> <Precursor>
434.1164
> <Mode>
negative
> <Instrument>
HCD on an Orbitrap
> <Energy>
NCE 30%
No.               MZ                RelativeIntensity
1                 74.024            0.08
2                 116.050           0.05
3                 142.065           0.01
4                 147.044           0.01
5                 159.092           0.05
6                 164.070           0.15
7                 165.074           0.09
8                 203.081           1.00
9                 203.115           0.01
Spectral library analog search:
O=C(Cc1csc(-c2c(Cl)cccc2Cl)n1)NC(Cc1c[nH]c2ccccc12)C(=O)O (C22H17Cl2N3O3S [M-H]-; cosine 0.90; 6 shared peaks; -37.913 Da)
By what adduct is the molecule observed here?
[M-H]-
From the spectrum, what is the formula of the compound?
C23H21N3O4S
Which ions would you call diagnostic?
74.024 = glycinate
Structural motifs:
carboxylic acid, amide, methoxy, benzene ring, indole, thiazole
Suggested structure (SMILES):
COc1ccc(-c2nc(CC(=O)NC(Cc3c[nH]c4ccccc34)C(=O)O)cs2)cc1
